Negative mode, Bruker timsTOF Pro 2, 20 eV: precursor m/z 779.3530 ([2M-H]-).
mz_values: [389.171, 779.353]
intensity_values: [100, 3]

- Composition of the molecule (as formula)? C20H26N2O6
- Sum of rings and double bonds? 9
